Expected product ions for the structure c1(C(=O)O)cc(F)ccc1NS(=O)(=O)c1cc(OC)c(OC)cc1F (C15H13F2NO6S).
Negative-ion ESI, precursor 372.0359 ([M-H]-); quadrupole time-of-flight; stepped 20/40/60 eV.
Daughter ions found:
110.0414 69
138.0349 48
158.0417 61
166.0302 205
186.0363 761
194.0255 151
199.0443 72
200.0518 53
207.0265 72
214.0317 518
228.0475 136
234.0376 484
249.0612 266
277.9925 62
292.0087 58
293.0176 96
297.9995 39
313.0228 82
328.0468 968
372.0362 999
CCS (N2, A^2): 173.8
